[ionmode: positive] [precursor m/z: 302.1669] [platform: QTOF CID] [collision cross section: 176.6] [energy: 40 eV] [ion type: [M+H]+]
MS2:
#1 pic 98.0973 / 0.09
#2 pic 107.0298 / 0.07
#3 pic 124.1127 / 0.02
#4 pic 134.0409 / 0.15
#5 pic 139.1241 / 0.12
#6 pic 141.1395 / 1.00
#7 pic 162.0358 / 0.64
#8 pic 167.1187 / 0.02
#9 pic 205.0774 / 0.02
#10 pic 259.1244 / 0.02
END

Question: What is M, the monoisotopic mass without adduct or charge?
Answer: 301.1590
Question: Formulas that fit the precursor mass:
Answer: C19H24ClN (-0.3 ppm), C17H20FN3O (+1.9 ppm), C9H19N9O3 (-4.9 ppm), C12H26F2NO3P (-7.3 ppm), C11H25ClFN3O3 (+9.2 ppm); 21 CHNOPSFCl formulas within 10 ppm
Question: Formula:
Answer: C17H20FN3O
Question: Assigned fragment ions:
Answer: 162.0358 C9H5FNO+, 141.1395 C8H17N2+, 139.1241 C8H15N2+, 134.0409 C8H5FN+, 98.0973 C6H12N+
Question: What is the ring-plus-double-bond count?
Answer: 9
Question: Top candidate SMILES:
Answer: O=C(c1cc2c(F)cccc2[nH]1)N1CCN2CCCCC2C1
Question: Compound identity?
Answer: 4-fluoro-2-{octahydro-1H-pyrido[1,2-a]pyrazine-2-carbonyl}-1H-indole
